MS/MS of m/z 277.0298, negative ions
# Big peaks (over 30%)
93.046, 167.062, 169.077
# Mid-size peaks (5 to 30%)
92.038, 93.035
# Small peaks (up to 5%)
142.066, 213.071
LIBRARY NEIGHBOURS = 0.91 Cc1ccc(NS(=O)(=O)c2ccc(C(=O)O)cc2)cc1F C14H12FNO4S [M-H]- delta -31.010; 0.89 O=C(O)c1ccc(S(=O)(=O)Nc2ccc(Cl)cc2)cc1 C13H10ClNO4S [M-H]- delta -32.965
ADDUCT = [M-H]-
FORMULA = C12H10N2O4S
SMILES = c1cc(NS(=O)(=O)c2ccc(C(=O)O)cc2)ccn1
INSTRUMENT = Bruker timsTOF Pro 2
COLLISION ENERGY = 40 eV
CCS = 158.8
